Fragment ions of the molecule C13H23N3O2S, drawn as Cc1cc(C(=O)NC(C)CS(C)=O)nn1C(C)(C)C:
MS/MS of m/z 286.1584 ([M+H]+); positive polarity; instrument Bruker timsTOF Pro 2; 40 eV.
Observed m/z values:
Dominant (> 30 %): 108.056 [C5H6N3+], 109.040 [C5H5N2O+], 166.098 [C8H12N3O+] | Intermediate (5–30 %): 104.053 [C4H10NS+]
Collision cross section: 168.2
